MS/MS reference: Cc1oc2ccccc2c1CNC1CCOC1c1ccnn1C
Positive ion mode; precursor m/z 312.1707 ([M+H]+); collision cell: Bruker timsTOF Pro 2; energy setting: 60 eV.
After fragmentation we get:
# MZ  Intensity  assignment
145.0654  999  C10H9O+
115.0548  682  C9H7+
91.0544  344  C7H7+
83.0607  316  C4H7N2+
117.0703  289  C9H9+
95.0606  140  C5H7N2+
127.0550  103  C10H7+
113.0707  102  C5H9N2O+
111.0553  26  C5H7N2O+
144.0574  26  C8H6N3+
Ion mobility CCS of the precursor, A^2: 163.4
